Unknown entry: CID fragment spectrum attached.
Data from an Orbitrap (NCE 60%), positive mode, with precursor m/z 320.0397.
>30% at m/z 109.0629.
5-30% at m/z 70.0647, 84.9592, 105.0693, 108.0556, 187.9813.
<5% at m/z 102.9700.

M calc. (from [M+H]+): 320.0397 - 1.0073 = 319.0324 Da
The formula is C14H14BrN3O (+1.3 ppm, RDBE 9).
Explained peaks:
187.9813 C5H7BrN3+, loss of C9H8O
109.0629 C5H7N3+, loss of C9H8BrO
108.0556 C5H6N3+, loss of C9H9BrO
105.0693 C8H9+, loss of C6H6BrN3O
Cleaved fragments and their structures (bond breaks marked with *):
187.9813 *N1CCn2ncc(Br)c21
109.0629 *c1cnn2c1N(*)CC2
108.0556 *c1cnn2c1N(*)CC2
105.0693 *Cc1ccccc1C
The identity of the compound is Cc1ccccc1CC(=O)N1CCn2ncc(Br)c21, formula C14H14BrN3O.
Positional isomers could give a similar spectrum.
